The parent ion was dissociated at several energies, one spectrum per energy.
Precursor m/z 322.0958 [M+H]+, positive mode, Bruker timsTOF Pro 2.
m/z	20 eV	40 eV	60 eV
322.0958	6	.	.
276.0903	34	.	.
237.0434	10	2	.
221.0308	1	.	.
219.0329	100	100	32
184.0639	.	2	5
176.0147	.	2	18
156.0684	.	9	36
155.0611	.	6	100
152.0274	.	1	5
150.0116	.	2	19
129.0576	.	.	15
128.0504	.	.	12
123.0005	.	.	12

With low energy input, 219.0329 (C11H8ClN2O+) is the prominent product ion; with high energy input, 155.0611 (C10H7N2+) is.
fragments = 276.0903 C14H15ClN3O+; 219.0329 C11H8ClN2O+; 156.0684 C10H8N2+; 155.0611 C10H7N2+
formula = C15H16ClN3O3
smiles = CCC(NC(=O)c1cc(C)n(-c2ccccc2Cl)n1)C(=O)O
